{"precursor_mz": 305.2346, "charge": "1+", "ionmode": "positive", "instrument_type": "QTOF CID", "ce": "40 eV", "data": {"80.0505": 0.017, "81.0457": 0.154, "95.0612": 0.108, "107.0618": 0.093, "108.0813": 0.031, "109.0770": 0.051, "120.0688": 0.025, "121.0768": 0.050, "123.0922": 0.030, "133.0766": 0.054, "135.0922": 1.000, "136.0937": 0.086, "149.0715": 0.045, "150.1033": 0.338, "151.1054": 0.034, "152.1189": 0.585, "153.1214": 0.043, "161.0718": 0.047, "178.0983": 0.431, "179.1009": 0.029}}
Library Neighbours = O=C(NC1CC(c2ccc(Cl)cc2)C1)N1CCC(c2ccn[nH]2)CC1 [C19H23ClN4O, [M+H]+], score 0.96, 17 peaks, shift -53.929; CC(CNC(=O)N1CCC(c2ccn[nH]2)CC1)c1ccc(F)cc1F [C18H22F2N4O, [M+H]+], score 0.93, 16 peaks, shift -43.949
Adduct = [M+H]+
Candidate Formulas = C15H33N2O2P (-2.1 ppm), C16H33ClN2O (-2.7 ppm), C17H28N4O (+3.3 ppm), C16H32O5 (+7.7 ppm), C14H32N4OS (-7.8 ppm); 8 CHNOPSFCl formulas within 10 ppm
Formula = C17H28N4O
Rdbe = 6
Smiles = CC1CCCCC1CNC(=O)N1CCC(c2ccn[nH]2)CC1
Name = N-[(2-methylcyclohexyl)methyl]-4-(1H-pyrazol-5-yl)piperidine-1-carboxamide
